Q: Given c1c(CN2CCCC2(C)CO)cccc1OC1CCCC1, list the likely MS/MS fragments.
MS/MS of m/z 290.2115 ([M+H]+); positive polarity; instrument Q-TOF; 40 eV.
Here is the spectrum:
**high, over 30%** 107.0494
**mid, 5 to 30%** 175.1122 77.0386
**low, up to 5%** 79.0542
CCS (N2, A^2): 177.4
